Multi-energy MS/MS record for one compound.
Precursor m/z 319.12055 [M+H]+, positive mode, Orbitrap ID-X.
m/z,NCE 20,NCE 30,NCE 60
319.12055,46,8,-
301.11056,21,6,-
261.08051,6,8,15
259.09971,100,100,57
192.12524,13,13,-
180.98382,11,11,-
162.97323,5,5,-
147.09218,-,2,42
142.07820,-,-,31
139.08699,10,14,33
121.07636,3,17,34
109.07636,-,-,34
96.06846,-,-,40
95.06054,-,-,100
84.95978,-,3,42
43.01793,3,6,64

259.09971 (C15H16ClN2+) rules the low-energy spectrum, and 95.06054 (C5H7N2+) rules the high-energy one.
{"fragments": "301.11056 C17H18ClN2O+; 261.08051 C14H14ClN2O+; 259.09971 C15H16ClN2+; 192.12524 C11H16N2O+; 147.09218 C9H11N2+; 142.07820 C11H10+; 139.08699 C7H11N2O+; 121.07636 C7H9N2+", "formula": "C17H19ClN2O2", "smiles": "CC(=O)C1C(c2ccc(Cl)cc2)c2c(n[nH]c2C)CC1(C)O", "name": "1-[4-(4-chlorophenyl)-6-hydroxy-3,6-dimethyl-4,5,6,7-tetrahydro-2H-indazol-5-yl]ethanone"}
